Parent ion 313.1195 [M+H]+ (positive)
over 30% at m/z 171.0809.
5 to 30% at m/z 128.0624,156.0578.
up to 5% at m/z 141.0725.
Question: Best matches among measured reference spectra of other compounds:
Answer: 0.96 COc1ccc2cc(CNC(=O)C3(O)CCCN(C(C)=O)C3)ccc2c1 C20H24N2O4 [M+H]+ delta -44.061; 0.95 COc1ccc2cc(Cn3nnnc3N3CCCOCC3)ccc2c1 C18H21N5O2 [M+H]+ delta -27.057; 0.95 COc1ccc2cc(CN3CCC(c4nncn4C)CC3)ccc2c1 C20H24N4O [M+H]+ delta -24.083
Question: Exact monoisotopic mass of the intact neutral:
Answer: 312.1110
Question: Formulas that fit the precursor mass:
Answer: C15H21O5P (-1.4 ppm), C17H16N2O4 (+3.9 ppm), C13H20F3O3P (+6.4 ppm), C12H14F2N6O2 (-7.7 ppm), C18H17FN2S (+8.3 ppm); 51 CHNOPSFCl formulas within 10 ppm
Question: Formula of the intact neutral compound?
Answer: C17H16N2O4
Question: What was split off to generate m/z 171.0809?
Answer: C5H6N2O3
Question: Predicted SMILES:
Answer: COc1ccc2cc(CNC(=O)c3cc(=O)n(C)o3)ccc2c1
Question: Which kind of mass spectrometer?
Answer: Bruker timsTOF Pro 2
Question: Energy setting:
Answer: 40 eV
Question: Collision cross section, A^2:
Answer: 187.8
